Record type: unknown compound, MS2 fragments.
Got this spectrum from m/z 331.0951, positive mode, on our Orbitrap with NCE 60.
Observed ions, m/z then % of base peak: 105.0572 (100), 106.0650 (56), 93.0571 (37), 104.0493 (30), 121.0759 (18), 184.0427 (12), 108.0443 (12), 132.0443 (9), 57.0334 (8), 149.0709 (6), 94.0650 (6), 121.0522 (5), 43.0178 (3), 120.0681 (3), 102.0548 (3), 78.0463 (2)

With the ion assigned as [M+H]+, the free molecule has mass 331.0951 - 1.0073 = 330.0878.
Mass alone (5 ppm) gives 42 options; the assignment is C13H18N2O6S, error -2.2 ppm, RDBE 6.
Can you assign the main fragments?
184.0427 C8H10NO2S+, loss of C5H9NO4
132.0443 C8H6NO+, loss of C5H13NO5S
121.0759 C7H9N2+, loss of C6H10O6S
106.0650 C7H8N+, loss of C6H11NO6S
105.0572 C7H7N+, loss of C6H12NO6S
104.0493 C7H6N+, loss of C6H13NO6S
93.0571 C6H7N+, loss of C7H12NO6S
Which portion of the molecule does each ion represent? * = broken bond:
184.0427 *Cc1ccccc1NS(C)(=O)=O
132.0443 *C(=O)NCc1ccccc1*
121.0759 *NCc1ccccc1N*
93.0571 *Nc1ccccc1*
This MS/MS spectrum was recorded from COC(C)(C(=O)O)C(=O)NCc1ccccc1NS(C)(=O)=O, which has the formula C13H18N2O6S.
